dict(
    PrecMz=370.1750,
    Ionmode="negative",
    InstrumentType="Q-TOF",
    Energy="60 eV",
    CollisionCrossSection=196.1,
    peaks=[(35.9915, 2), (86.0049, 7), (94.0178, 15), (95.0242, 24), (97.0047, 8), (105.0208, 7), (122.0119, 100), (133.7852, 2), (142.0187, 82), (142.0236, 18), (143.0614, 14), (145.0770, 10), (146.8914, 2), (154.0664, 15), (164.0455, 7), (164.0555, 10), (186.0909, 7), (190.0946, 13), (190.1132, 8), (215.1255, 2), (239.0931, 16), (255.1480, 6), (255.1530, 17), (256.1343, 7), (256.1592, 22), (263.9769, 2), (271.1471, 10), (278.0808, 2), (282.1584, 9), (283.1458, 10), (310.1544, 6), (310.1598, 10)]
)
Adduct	[M-H]-
Formula	C18H24F3N3O2
Name	2-[(1-benzyl-4-methylpiperidin-4-yl)formamido]-N-(2,2,2-trifluoroethyl)acetamide
Smiles	CC1(C(=O)NCC(=O)NCC(F)(F)F)CCN(Cc2ccccc2)CC1
